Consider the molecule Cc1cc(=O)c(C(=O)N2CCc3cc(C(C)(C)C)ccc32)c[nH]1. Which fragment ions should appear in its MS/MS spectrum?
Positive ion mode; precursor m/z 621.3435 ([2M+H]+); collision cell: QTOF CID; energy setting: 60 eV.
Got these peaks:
(136.0393, 61) "C7H6NO2+"; (176.1453, 100) "C12H18N+"; (177.1540, 10)
CCS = 255.1
